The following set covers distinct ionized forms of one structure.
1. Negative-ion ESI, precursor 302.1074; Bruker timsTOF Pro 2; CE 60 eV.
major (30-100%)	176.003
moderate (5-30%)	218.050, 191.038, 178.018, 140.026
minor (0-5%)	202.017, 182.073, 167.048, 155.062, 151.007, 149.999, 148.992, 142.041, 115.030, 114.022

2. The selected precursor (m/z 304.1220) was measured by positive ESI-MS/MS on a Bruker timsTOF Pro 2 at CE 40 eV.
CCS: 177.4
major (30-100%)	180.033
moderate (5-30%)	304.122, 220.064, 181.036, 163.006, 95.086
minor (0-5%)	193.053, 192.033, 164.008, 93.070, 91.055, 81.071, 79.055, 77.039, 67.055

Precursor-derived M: 303.1147 from 302.1074 as [M-H]-, 303.1147 from 304.1220 as [M+H]+.
{"formula": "C16H18ClN3O", "fragments": "from the [M-H]- precursor, 218.050 C11H9ClN3-; 191.038 C10H8ClN2-; 178.018 C8H5ClN3-; 176.003 C8H3ClN3-; 140.026 C8H2N3-", "name": "7-chloro-N-({6-oxaspiro[3.4]octan-2-yl}methyl)quinazolin-4-amine", "smiles": "Clc1ccc2c(NCC3CC4(CCOC4)C3)ncnc2c1"}
